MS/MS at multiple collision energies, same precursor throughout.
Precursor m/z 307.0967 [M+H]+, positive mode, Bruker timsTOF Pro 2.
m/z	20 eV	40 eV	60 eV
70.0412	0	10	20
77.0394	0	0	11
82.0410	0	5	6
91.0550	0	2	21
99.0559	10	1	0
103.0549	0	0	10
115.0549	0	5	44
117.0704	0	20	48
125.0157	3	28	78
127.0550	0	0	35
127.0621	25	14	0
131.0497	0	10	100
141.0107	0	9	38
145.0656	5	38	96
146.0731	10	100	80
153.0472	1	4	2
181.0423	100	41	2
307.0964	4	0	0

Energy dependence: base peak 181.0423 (C10H10ClO+) at low CE -> 131.0497 (C9H7O+) at high CE.
Chemical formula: C14H15ClN4O2
SMILES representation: O=C(Cn1ccnn1)NC1CCCOc2c(Cl)cccc21
